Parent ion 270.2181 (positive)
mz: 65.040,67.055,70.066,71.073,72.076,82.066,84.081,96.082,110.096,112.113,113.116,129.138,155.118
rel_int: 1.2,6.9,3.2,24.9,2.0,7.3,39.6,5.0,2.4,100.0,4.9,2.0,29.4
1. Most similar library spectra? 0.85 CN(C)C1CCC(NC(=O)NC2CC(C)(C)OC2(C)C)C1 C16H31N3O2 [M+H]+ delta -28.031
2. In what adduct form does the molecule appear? [M+H]+
3. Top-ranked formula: C14H27N3O2
4. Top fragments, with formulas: 155.118 C8H15N2O+, 112.113 C7H14N+, 96.082 C6H10N+, 84.081 C5H10N+, 82.066 C5H8N+, 71.073 C4H9N+, 70.066 C4H8N+, 67.055 C5H7+
5. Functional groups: methoxy; tertiary amine; urea
6. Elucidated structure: COC1(CNC(=O)NC2CCC(N(C)C)C2)CCC1
7. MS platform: Bruker timsTOF Pro 2
8. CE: 60 eV
9. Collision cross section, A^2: 166.2
